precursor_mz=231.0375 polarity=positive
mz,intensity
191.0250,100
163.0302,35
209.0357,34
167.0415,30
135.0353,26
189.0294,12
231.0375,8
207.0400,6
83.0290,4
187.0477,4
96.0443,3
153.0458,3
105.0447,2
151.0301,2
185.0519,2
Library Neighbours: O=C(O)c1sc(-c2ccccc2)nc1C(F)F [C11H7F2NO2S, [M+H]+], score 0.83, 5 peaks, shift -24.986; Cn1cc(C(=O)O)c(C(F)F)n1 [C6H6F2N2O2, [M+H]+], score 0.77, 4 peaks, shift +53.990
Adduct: [M+H]+
Neutral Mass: 230.0303
Formula: C9H5F3N2O2
Fragments: 191.0250 C9H4FN2O2+; 167.0415 C8H5F2N2+; 163.0302 C8H4FN2O+
Smiles: O=C(O)c1c(C(F)(F)F)nc2ccccn12
Instrument: Orbitrap ID-X
Collision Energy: NCE 45
